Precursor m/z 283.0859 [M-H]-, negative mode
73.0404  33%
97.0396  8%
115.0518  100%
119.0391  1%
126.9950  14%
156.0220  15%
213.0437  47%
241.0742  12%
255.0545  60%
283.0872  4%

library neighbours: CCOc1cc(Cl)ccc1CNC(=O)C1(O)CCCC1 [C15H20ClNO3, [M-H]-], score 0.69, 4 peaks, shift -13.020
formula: C13H17ClN2O3
fragments: 255.0545 C11H12ClN2O3-; 213.0437 C9H10ClN2O2-; 156.0220 C7H7ClNO-; 115.0518 C4H7N2O2-; 73.0404 C2H5N2O-
smiles: CCOc1cc(Cl)ccc1CNC(=O)CNC(C)=O
instrument: Bruker timsTOF Pro 2
collision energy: stepped 20/40/60 eV
ccs: 168.8
